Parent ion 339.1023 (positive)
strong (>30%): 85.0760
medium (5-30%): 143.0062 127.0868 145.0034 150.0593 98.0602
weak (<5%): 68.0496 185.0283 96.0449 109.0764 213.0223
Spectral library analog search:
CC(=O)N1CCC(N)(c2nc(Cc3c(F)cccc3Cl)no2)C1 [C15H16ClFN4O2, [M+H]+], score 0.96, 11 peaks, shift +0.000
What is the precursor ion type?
[M+H]+
Determine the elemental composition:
C15H16ClFN4O2
Which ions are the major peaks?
143.0062 C7H5ClF+; 127.0868 C6H11N2O+; 85.0760 C4H9N2+
Which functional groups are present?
amide; primary amine; benzene ring; pyrrolidine; aryl fluoride; aryl chloride
Predicted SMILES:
CC(=O)N1CCC(N)(c2nc(Cc3cccc(Cl)c3F)no2)C1
Which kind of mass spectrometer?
Bruker timsTOF Pro 2
Energy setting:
40 eV
CCS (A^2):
165.5
